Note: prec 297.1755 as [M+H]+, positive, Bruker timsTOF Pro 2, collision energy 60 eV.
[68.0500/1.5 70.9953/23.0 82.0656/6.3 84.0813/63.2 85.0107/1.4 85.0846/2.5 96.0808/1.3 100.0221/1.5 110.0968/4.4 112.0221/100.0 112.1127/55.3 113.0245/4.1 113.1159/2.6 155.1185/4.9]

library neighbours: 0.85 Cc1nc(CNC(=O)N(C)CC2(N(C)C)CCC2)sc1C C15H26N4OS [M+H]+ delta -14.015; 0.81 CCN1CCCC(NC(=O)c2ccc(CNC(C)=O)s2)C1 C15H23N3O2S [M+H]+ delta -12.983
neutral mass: 296.1671
formula: C14H24N4OS
smiles: CCN1CCCC(NC(=O)N(C)Cc2cnc(C)s2)C1
